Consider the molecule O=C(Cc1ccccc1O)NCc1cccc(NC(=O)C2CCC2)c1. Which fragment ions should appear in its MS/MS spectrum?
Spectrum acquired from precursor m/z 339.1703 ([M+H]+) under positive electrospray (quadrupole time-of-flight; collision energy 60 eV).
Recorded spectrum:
77.0385 -> 0.23,
79.0543 -> 0.22,
91.0545 -> 0.14,
106.0655 -> 1.00,
107.0498 -> 0.20,
115.0546 -> 0.15,
117.0578 -> 0.16,
132.0813 -> 0.17,
146.0717 -> 0.20,
160.0762 -> 0.21,
174.0670 -> 0.61,
188.1076 -> 0.15
CCS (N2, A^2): 182.1
